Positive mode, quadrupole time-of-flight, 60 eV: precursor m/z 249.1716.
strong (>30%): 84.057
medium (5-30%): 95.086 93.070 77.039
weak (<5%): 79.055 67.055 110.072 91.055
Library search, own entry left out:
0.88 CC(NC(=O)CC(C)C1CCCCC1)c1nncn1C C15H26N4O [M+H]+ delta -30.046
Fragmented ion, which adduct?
[M+H]+
Mass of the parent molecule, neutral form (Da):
248.1637
Possible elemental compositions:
C10H21FN4O2 (-2.1 ppm), C13H20N4O (+2.5 ppm), C13H28S2 (+4.4 ppm); 6 CHNOPSFCl formulas within 10 ppm
Assigned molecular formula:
C13H20N4O
Which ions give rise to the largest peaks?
95.086 C7H11+; 93.070 C7H9+; 84.057 C3H6N3+; 79.055 C6H7+; 77.039 C6H5+
Best-matching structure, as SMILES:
CC(NC(=O)C1CC=CCC1C)c1nncn1C
Compound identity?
(1R,6R)-6-methyl-N-[1-(4-methyl-4H-1,2,4-triazol-3-yl)ethyl]cyclohex-3-ene-1-carboxamide
